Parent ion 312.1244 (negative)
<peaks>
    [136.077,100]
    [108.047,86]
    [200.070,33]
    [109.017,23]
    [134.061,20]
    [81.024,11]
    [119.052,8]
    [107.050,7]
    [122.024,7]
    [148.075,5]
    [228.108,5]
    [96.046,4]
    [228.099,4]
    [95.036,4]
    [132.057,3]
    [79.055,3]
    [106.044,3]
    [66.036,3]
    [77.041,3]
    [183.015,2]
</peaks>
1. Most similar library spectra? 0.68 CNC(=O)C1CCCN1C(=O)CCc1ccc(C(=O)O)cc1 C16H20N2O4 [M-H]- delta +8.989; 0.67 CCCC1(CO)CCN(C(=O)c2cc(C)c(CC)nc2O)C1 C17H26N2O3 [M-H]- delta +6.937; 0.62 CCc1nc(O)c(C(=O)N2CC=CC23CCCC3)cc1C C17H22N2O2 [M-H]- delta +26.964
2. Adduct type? [M-H]-
3. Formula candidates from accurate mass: C18H19NO4 (+0.9 ppm), C19H15N5 (-3.4 ppm), C8H21Cl2N9 (+6.3 ppm), C16H16FN5O (-7.1 ppm), C10H24ClN5O2S (-7.2 ppm); 37 CHNOPSFCl formulas within 10 ppm
4. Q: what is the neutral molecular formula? C18H19NO4
5. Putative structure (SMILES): O=C(O)c1ccc(CCC(=O)N2CCCC2c2ccco2)cc1
6. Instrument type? Bruker timsTOF Pro 2
7. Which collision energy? 60 eV
8. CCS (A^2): 180.2
